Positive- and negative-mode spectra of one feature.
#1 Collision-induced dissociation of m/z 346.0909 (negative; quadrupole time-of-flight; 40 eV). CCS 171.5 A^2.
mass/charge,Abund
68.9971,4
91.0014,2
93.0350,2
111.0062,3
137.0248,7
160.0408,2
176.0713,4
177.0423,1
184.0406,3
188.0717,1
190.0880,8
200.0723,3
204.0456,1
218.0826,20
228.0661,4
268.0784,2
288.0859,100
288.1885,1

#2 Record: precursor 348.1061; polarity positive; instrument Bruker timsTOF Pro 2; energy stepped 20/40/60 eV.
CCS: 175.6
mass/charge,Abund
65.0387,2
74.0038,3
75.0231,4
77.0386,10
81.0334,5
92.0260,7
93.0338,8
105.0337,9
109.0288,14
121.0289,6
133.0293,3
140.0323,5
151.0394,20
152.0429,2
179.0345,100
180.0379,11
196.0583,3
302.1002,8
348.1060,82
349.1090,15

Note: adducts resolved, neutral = 347.0982 from 346.0909 as [M-H]-, 347.0988 from 348.1061 as [M+H]+.
Molecular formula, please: C15H16F3NO5
Q: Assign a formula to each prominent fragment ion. from the [M-H]- precursor, 288.0859 C13H13F3NO3-, 228.0661 C13H10NO3-, 218.0826 C12H12NO3-, 184.0406 C11H6NO2-, 176.0713 C10H10NO2-
Candidate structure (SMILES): CC1CN(C(=O)c2cccc(OCC(=O)O)c2)CC(C(F)(F)F)O1
